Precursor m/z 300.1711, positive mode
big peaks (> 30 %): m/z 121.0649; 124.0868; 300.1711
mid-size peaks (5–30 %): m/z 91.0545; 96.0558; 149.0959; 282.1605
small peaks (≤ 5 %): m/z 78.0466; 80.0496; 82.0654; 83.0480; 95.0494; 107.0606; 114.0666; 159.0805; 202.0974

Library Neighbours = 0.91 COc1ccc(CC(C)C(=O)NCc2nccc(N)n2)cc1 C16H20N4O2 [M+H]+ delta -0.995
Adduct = [M+H]+
Formula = C17H21N3O2
Precursor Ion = C17H22N3O2+
Smiles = COc1ccc(CC(C)C(=O)Nc2cc(C3CC3)[nH]n2)cc1
Instrument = Orbitrap ID-X
Collision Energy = merged NCE 20/30/60
